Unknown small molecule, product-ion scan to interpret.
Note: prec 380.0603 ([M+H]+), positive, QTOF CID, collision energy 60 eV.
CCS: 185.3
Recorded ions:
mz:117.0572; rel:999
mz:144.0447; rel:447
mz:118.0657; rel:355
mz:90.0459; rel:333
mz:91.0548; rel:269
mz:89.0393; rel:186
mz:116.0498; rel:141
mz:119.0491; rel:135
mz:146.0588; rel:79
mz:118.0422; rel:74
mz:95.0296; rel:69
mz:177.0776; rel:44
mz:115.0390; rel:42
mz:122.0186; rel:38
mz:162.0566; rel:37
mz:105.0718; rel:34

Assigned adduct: [M+H]+. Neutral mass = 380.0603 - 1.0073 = 379.0530 Da.
How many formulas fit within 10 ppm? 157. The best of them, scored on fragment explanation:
C15H8F3N5O4 +0.5 ppm, 100%
C10H14FN7O4S2 -0.7 ppm, 100%
C17H14FNO6S +1.2 ppm, 100%
Equal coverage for C17H14FNO6S and C15H8F3N5O4 in the MS/MS; the formula we report is C17H14FNO6S (+1.2 ppm, RDBE 11).
The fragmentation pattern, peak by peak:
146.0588 C9H8NO+, loss of C8H7FO5S
144.0447 C9H6NO+, loss of C8H9FO5S
119.0491 C8H7O+, loss of C9H8FNO5S
117.0572 C8H7N+, loss of C9H8FO6S
116.0498 C8H6N+, loss of C9H9FO6S
95.0296 C6H4F+, loss of C11H11NO6S
91.0548 C7H7+, loss of C10H8FNO6S; benzyl/tropylium
90.0459 C7H6+, loss of C10H9FNO6S
Suggested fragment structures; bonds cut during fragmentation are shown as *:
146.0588 *C(=O)c1ccc2c(c1)CCN2*
144.0447 *C(=O)c1ccc2c(c1)CCN2*
117.0572 *c1ccc2c(c1)CCN2*
116.0498 *c1ccc2c(c1)CCN2*
Final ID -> COC(=O)c1ccc2c(c1)CCN2S(=O)(=O)c1cc(C(=O)O)ccc1F | C17H14FNO6S
